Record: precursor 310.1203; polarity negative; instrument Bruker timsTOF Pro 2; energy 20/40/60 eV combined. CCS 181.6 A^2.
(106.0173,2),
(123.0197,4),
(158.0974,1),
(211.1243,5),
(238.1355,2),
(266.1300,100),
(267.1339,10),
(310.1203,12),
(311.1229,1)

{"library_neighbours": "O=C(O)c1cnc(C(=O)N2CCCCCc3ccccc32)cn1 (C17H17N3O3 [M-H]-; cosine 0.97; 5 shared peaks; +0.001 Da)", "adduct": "[M-H]-", "candidate_formulas": "C14H18FN3O4 (-1.8 ppm), C17H17N3O3 (+1.9 ppm), C16H22ClNO3 (-4.0 ppm), C7H18ClF4N7 (+8.8 ppm); 37 CHNOPSFCl formulas within 10 ppm", "formula": "C17H17N3O3", "precursor_ion": "C17H16N3O3-", "rdbe": "11", "smiles": "CC1CCCN(C(=O)c2cnc(C(=O)O)cn2)c2ccccc21"}
